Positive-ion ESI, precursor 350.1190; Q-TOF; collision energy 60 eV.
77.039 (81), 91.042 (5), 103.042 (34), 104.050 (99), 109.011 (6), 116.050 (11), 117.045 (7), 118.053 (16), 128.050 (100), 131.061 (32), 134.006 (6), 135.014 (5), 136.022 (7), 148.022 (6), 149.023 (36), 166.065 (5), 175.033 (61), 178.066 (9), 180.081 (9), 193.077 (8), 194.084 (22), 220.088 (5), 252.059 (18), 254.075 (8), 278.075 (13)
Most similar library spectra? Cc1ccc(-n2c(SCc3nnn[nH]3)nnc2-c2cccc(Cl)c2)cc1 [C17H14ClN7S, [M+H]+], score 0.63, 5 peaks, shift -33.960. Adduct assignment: [M+H]+. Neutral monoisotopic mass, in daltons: 349.1110. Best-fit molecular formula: C17H15N7S. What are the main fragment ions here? 254.075 C14H12N3S+; 252.059 C14H10N3S+; 220.088 C14H10N3+; 175.033 C9H7N2S+; 77.039 C6H5+. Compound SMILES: Cn1nnc(CSc2nnc(-c3ccccc3)n2-c2ccccc2)n1.
